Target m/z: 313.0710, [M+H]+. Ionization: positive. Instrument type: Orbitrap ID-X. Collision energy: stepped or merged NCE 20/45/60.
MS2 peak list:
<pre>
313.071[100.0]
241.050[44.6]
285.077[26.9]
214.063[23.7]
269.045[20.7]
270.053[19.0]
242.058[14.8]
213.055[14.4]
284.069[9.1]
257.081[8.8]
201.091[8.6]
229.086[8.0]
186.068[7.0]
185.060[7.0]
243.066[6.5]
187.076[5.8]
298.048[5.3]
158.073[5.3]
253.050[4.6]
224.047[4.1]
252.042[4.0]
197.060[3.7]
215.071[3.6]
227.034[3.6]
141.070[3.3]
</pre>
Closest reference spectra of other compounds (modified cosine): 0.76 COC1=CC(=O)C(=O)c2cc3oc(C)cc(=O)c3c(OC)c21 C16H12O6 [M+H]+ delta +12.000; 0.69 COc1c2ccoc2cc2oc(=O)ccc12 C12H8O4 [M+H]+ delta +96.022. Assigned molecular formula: C17H12O6. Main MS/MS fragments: 285.077 C16H13O5+; 284.069 C16H12O5+; 270.053 C15H10O5+; 269.045 C15H9O5+; 242.058 C14H10O4+; 241.050 C14H9O4+; 214.063 C13H10O3+; 213.055 C13H9O3+. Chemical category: Phenylpropanoids and polyketides > Coumarins and derivatives > Furanocoumarins. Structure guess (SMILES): COc1cc2c(c3oc(=O)c4c(c13)CCC4=O)C1C=COC1O2. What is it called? AFLATOXIN B1.
